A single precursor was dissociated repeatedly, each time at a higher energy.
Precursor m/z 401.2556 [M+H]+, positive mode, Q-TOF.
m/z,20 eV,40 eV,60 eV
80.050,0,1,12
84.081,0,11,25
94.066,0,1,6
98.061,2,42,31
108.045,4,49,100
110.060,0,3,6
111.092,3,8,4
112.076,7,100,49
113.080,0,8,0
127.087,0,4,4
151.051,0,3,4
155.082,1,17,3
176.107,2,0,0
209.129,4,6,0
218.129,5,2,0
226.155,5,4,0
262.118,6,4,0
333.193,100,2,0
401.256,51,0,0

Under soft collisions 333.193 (C17H25N4O3+) leads; under hard collisions 108.045 (C6H6NO+) leads.
Which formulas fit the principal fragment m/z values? 333.193 C17H25N4O3+; 155.082 C7H11N2O2+; 112.076 C6H10NO+; 108.045 C6H6NO+; 98.061 C5H8NO+; 84.081 C5H10N+; 80.050 C5H6N+. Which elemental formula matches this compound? C22H32N4O3. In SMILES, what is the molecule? O=C(NCc1ccc(OC2CCCC2)nc1)C1CCN(C(=O)N2CCCC2)CC1.
